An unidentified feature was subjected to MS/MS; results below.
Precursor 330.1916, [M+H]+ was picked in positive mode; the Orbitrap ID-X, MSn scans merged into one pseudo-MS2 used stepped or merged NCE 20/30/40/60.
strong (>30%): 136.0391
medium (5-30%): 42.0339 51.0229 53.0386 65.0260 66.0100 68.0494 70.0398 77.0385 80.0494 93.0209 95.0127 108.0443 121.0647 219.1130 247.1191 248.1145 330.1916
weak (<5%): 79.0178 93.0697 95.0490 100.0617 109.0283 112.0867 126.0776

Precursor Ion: C17H24N5O2+
Fragments: 219.1130 C12H15N2O2+; 136.0391 C7H6NO2+; 108.0443 C6H6NO+; 93.0209 C5H3NO+; 66.0100 C4H2O+; 65.0260 C4H3N+; 53.0386 C4H5+; 42.0339 C2H4N+
Formula: C17H23N5O2
Rdbe: 9
Smiles: CCCn1cnnc1C1CCCCN1C(=O)c1ccc(OC)nc1
